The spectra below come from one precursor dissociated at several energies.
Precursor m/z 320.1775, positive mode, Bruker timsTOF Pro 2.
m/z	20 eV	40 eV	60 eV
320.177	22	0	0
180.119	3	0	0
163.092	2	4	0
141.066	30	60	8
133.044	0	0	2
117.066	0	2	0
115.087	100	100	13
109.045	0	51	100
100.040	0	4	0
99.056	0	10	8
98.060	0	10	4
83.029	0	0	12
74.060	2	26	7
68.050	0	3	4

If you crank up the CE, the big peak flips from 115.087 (C5H11N2O+) to 109.045 (C7H6F+).
adduct: [M+H]+
fragments: 141.066 C6H9N2O2+, 115.087 C5H11N2O+, 109.045 C7H6F+, 74.060 C3H8NO+
formula: C17H22FN3O2
smiles: CC(=O)NC1CN(C(=O)NCC2(c3ccc(F)cc3)CCC2)C1
